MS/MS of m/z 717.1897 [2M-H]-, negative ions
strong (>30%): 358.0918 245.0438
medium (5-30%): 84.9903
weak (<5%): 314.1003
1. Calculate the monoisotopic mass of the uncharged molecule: 359.0981
2. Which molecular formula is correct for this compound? C16H16F3NO5
3. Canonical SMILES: C1C(C(=O)N2CCOCC2C(=O)O)C1c1ccccc1OC(F)(F)F
4. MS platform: Bruker timsTOF Pro 2
5. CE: 20/40/60 eV combined
6. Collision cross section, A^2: 245.1
